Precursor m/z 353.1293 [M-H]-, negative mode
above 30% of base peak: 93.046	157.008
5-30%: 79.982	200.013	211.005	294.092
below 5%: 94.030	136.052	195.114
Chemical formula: C15H22N4O4S. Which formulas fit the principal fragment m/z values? 294.092 C13H16N3O3S-, 200.013 C6H6N3O3S-, 157.008 C5H5N2O2S-, 93.046 C5H5N2-, 79.982 H2NO2S-. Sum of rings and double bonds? 7. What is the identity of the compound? 3-cyclohexyl-3-[(2-sulfamoylpyridin-4-yl)formamido]propanamide. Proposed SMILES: NC(=O)CC(NC(=O)c1ccnc(S(N)(=O)=O)c1)C1CCCCC1. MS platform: Bruker timsTOF Pro 2. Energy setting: 40 eV. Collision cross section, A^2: 189.2.
